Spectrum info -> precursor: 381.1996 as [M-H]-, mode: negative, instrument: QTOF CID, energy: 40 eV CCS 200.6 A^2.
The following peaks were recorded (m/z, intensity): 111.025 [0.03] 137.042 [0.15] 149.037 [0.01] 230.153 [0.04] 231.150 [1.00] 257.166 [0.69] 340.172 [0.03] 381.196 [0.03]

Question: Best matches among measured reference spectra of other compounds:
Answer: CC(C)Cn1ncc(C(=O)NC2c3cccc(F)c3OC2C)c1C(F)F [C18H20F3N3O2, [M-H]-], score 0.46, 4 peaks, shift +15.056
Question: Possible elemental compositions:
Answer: C23H27FN2O2 (+3.2 ppm), C13H25F3N8O2 (+4.2 ppm), C18H27F5N2O (+6.6 ppm), C18H36ClO4P (+7.6 ppm); 53 CHNOPSFCl formulas within 10 ppm
Question: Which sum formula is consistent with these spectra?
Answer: C23H27FN2O2
Question: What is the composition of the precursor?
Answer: C23H26FN2O2-
Question: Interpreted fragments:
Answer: 257.166 C16H21N2O-; 231.150 C14H19N2O-; 137.042 C8H6FO-
Question: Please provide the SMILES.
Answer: CC1(C(=O)NC2COc3ccc(F)cc3C2)CCN(Cc2ccccc2)CC1
Question: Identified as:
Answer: 1-benzyl-N-(6-fluoro-3,4-dihydro-2H-1-benzopyran-3-yl)-4-methylpiperidine-4-carboxamide
